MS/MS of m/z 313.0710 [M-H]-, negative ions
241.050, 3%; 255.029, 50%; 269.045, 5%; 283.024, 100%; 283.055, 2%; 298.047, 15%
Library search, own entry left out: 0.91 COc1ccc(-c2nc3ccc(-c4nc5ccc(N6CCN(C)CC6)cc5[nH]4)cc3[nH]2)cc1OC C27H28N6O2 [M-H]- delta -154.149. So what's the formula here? C17H14O6. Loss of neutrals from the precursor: CH3 (a methyl radical) to 298.047. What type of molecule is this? Phenylpropanoids and polyketides > Flavonoids. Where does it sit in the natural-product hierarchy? Shikimates and Phenylpropanoids; Flavonoids. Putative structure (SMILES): COc1ccc(-c2oc3cc(O)cc(O)c3c(=O)c2OC)cc1. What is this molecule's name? Ermanin. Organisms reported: Tanacetum microphyllum, Agnorhiza bolanderi, Zingiber zerumbet, among others. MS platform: Orbitrap ID-X. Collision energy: 45% (normalized).
